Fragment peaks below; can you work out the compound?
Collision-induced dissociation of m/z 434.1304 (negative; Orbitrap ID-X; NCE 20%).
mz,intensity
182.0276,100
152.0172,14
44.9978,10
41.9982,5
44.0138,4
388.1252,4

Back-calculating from [M+HCOO]-, 434.1304 - 44.9982 yields a neutral mass of 389.1322 Da.
Of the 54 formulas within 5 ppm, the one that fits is C18H20FN5O2S (+0.1 ppm, RDBE 11).
MS2 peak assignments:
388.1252 C18H19FN5O2S-, loss of formic acid from the adduct (CH2O2)
182.0276 C8H8NO2S-, loss of C11H13FN4O2
152.0172 C7H6NOS-, loss of C12H15FN4O3
44.0138 CH2NO-, loss of C18H19FN4O3S
41.9982 CNO-, loss of C18H21FN4O3S; cyanate
The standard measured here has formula C18H20FN5O2S and structure Cc1c(NC(=O)NC(CCO)c2cccs2)nnn1Cc1ccccc1F.
